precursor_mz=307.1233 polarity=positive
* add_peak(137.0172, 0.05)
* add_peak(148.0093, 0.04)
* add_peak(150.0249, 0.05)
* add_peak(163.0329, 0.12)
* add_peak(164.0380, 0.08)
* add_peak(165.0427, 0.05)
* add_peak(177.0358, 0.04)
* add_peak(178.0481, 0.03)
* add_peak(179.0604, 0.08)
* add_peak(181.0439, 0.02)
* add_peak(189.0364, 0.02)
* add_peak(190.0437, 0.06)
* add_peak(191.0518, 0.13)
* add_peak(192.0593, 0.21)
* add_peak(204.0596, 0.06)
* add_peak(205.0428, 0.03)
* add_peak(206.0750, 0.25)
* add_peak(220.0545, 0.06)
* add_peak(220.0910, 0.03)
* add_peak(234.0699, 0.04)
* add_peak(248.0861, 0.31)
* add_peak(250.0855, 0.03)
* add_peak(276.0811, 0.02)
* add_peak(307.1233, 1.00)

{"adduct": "[M+H]+", "candidate_formulas": "C14H18N4O2S (+3.2 ppm), C11H16F2N4O4 (+6.7 ppm), C15H19N2O3P (+8.8 ppm); 43 CHNOPSFCl formulas within 10 ppm", "formula": "C14H18N4O2S", "fragments": "248.0861 C12H14N3OS+, 206.0750 C10H12N3S+, 204.0596 C10H10N3S+, 192.0593 C9H10N3S+, 163.0329 C8H7N2S+", "smiles": "CCc1cc2c(N3CCOC(C(=O)NC)C3)ncnc2s1", "instrument": "Bruker timsTOF Pro 2", "collision_energy": "20/40/60 eV combined", "ccs": "168.8"}
